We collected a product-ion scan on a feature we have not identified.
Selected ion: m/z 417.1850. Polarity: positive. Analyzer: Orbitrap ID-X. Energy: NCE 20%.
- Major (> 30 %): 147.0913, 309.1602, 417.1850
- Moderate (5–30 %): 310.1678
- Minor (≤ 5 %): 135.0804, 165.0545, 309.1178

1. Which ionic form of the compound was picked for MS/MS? [M+H]+
2. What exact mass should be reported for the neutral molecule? 416.1770
3. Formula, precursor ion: C22H29N2O4S+
4. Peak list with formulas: 310.1678 C19H22N2O2+, 309.1602 C19H21N2O2+, 147.0913 C9H11N2+, 135.0804 C9H11O+
5. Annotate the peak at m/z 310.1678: C19H22N2O2+
6. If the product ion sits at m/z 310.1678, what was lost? C3H7O2S
7. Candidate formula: C22H28N2O4S
8. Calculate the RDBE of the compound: 10
9. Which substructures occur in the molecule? amide, aniline nitrogen, sulfonamide, benzene ring
10. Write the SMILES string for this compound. CCCS(=O)(=O)N1CCCc2cc(NC(=O)Cc3ccc(OCC)cc3)ccc21
